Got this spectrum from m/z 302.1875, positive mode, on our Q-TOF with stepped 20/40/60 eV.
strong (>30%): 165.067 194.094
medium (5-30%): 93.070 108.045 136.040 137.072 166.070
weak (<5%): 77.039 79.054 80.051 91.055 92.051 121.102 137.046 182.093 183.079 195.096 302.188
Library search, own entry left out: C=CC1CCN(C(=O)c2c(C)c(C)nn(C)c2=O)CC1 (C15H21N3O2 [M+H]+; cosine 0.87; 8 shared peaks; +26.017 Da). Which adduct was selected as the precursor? [M+H]+. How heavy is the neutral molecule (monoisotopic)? 301.1790. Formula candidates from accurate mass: C15H28NO3P (-1.5 ppm), C17H23N3O2 (+4.0 ppm), C14H27N3O2S (-7.2 ppm), C12H21F2N7 (-8.1 ppm), C10H20FN9O (+9.1 ppm); 17 CHNOPSFCl formulas within 10 ppm. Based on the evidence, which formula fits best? C17H23N3O2. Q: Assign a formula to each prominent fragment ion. 194.094 C9H12N3O2+, 165.067 C8H9N2O2+, 136.040 C7H6NO2+. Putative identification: 4-(2,3-dicyclopropylazetidine-1-carbonyl)-2,5,6-trimethyl-2,3-dihydropyridazin-3-one. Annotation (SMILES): n1(C)nc(C)c(C)c(C(=O)N2CC(C3CC3)C2C2CC2)c1=O.
